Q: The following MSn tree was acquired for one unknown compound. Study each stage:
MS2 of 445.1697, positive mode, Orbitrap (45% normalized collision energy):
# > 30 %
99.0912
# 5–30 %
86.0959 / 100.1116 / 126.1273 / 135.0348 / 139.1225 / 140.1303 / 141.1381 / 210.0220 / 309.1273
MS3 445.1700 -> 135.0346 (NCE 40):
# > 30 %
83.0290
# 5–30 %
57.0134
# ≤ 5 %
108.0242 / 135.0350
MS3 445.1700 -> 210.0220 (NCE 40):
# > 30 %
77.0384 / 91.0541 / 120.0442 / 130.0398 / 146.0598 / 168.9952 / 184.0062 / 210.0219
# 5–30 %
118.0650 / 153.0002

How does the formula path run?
C22H26FN4O3S+ -(C15H22N2O3S)-> C7H4FN2+
Precursor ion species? [M+H]+. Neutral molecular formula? C22H25FN4O3S. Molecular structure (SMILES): C1CN(S(=O)(=O)c2ccccc2-c2nc(-c3ccc(F)cc3)no2)CCN1CCCC. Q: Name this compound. 1-BUTYL-4-{2-[3-(4-FLUOROPHENYL)-1,2,4-OXADIAZOL-5-YL]BENZENESULFONYL}PIPERAZINE.
